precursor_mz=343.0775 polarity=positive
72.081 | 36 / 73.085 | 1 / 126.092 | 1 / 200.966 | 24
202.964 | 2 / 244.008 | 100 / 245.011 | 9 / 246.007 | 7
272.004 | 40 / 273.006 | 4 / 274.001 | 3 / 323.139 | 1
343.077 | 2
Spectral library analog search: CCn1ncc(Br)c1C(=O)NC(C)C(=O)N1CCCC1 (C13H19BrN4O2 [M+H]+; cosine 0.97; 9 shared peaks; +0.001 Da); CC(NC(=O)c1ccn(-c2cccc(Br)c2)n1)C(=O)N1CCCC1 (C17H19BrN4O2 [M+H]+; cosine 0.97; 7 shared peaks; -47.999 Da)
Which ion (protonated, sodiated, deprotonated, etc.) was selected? [M+H]+
Determine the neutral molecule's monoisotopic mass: 342.0691
Which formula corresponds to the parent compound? C13H19BrN4O2
Which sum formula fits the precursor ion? C13H20BrN4O2+
Formula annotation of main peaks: 272.004 C9H11BrN3O2+, 244.008 C8H11BrN3O+, 72.081 C4H10N+
Deduced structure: Cc1c(Br)c(C(=O)NC(C)C(=O)N2CCCC2)nn1C
Instrument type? Bruker timsTOF Pro 2
CE: 20 eV
CCS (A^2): 173.4
